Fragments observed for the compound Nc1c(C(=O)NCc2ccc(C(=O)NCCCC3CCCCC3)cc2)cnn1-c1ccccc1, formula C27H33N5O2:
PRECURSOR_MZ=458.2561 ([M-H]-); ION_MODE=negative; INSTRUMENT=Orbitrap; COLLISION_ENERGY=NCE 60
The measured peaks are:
large [over 30%]: m/z 65.014 [C3HN2-]
medium [5 to 30%]: m/z 158.072 [C9H8N3-] 141.045 [C9H5N2-] 117.045 [C7H5N2-]
